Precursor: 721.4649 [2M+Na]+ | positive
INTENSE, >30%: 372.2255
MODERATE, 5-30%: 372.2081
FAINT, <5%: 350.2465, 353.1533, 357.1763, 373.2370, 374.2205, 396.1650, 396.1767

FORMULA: C19H31N3O3
FRAGMENTS: 372.2255 C19H31N3NaO3+
INSTRUMENT: Bruker timsTOF Pro 2
COLLISION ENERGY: 20 eV
CCS: 273.4
